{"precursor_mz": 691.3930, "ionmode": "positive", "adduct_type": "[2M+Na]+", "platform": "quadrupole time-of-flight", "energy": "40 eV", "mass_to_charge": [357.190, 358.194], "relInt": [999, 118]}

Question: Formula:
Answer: C17H26N4O3
